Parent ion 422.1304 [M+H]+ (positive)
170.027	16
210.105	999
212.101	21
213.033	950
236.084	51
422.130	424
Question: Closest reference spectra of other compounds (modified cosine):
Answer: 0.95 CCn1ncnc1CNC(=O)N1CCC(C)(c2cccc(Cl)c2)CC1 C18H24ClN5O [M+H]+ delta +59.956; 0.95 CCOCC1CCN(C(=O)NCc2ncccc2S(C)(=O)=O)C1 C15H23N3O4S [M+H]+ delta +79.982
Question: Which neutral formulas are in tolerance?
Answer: C13H23F4N5O2S2 (+0.5 ppm), C20H24ClN3O3S (+1.0 ppm), C16H14F3N9O2 (+2.1 ppm), C13H18F3N9O2S (-5.9 ppm); 195 CHNOPSFCl formulas within 10 ppm
Question: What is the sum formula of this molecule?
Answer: C20H24ClN3O3S
Question: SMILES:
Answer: c1(C2(C)CCN(C(=O)NCc3ncccc3S(C)(=O)=O)CC2)ccc(Cl)cc1
Question: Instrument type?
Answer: Bruker timsTOF Pro 2
Question: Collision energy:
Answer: 20 eV
Question: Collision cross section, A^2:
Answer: 195.9
